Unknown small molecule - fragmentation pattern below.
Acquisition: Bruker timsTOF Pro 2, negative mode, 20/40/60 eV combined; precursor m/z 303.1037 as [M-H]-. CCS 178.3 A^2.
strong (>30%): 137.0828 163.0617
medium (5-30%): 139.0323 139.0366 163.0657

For [M-H]- the neutral molecule weighs 303.1037 + 1.0073 = 304.1110.
Of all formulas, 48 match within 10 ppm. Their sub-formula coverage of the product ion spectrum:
C13H16N6OS +1.1 ppm, 100%
C10H17FN6O2S -2.6 ppm, 100%
C10H14F2N6O3 +4.7 ppm, 100%
C12H20N2O5S +5.5 ppm, 100%
Same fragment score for C13H16N6OS and C10H14F2N6O3; reported formula C13H16N6OS (error +1.1 ppm, RDBE 9).
Taking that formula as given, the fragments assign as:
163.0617 C7H7N4O-, loss of C6H8N2S
139.0323 C6H7N2S-, loss of C7H8N4O
137.0828 C6H9N4-, loss of C7H6N2OS
What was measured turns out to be C1(c2n[nH]c(CNC(=O)Nc3nc4c(s3)CCC4)n2)CC1, i.e. C13H16N6OS.
Isomers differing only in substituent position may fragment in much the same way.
